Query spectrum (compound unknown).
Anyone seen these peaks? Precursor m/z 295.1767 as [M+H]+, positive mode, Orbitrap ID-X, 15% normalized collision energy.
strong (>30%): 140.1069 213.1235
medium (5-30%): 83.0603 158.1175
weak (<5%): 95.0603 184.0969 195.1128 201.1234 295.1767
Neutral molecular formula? C14H22N4O3. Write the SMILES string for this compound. C1(CCC(=O)O)CCCCN1C(=O)NCc1cn[nH]c1C.
